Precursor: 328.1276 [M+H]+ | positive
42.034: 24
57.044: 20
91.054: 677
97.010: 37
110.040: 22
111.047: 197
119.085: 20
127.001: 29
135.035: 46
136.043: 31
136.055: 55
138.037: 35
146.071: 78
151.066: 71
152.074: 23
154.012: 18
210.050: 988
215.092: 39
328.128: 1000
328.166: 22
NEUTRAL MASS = 327.1205
FORMULA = C18H18FN3S
FRAGMENTS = 210.050 C9H9FN3S+, 91.054 C7H7+
GROUPS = thioether; benzene ring; aryl fluoride
SMILES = Cc1nnc(SCCCc2ccccc2)n1-c1ccc(F)cc1
INSTRUMENT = Orbitrap ID-X
COLLISION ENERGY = NCE 20/45/60 merged
